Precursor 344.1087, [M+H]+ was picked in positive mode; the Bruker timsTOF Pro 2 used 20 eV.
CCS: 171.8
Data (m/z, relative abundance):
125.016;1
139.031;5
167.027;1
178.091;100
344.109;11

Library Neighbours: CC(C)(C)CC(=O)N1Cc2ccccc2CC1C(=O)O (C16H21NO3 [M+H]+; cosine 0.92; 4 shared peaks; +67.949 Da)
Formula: C16H22ClNO3S
Fragments: 178.091 C7H16NO2S+; 139.031 C8H8Cl+
Smiles: CS(=O)(=O)C1CCCCC1NC(=O)CCc1ccc(Cl)cc1
